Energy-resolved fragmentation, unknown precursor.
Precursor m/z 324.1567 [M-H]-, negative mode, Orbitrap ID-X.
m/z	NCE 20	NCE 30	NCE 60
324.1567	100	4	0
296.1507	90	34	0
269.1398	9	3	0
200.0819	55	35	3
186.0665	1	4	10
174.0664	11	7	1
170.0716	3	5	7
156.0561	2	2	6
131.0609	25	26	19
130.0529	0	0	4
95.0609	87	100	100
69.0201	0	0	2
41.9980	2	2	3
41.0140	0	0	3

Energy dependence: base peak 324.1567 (C16H18N7O-) at low CE -> 95.0609 (C5H7N2-) at high CE.
Q: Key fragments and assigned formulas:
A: 95.0609 C5H7N2-
Q: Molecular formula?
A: C16H19N7O
Q: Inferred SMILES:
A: C(=O)(NCCn1nc(C)cc1C)c1ccc(C)c(-n2cnnn2)c1
Q: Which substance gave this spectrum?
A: EiM08-40251
